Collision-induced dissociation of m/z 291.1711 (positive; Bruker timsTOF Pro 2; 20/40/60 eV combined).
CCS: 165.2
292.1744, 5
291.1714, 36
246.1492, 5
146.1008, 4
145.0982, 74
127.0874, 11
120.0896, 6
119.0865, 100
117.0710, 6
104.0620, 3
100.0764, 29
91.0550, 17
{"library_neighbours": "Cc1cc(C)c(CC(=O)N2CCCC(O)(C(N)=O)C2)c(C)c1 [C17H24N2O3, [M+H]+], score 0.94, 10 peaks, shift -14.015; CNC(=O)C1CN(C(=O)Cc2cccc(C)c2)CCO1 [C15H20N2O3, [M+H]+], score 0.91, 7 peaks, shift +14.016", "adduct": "[M+H]+", "candidate_formulas": "C13H23FN2O4 (-1.2 ppm), C16H22N2O3 (+2.7 ppm), C14H19FN6 (-5.9 ppm); 15 CHNOPSFCl formulas within 10 ppm", "formula": "C16H22N2O3", "precursor_ion": "C16H23N2O3+", "fragments": "145.0982 C6H13N2O2+; 119.0865 C9H11+; 100.0764 C5H10NO+", "smiles": "Cc1cccc(C)c1CC(=O)N1CCCC(O)(C(N)=O)C1"}
